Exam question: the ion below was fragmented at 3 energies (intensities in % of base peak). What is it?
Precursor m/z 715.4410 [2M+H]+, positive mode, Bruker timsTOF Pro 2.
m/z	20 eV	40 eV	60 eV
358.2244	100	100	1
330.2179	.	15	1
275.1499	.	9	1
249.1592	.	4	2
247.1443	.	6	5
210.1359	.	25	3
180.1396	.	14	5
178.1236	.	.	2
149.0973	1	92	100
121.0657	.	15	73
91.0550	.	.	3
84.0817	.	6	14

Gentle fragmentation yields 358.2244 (C19H28N5O2+) as the main ion, while stronger fragmentation makes 149.0973 (C10H13O+) the main ion.
fragments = 358.2244 C19H28N5O2+, 210.1359 C9H16N5O+, 180.1396 C11H18NO+, 149.0973 C10H13O+, 121.0657 C8H9O+, 84.0817 C5H10N+
formula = C19H27N5O2
smiles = COc1ccccc1CC(C)N(C)C(=O)c1cn(C2CCNCC2)nn1
